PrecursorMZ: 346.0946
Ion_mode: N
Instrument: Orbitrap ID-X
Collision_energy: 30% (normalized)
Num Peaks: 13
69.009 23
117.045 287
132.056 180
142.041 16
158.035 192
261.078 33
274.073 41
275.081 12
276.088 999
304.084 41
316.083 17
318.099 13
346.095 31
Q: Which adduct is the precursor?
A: [M-H]-
Q: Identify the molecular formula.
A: C18H13N5O3
Q: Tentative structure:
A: Cc1nc(-c2cccc(NC(=O)c3ccc(-c4ncon4)cc3)c2)no1
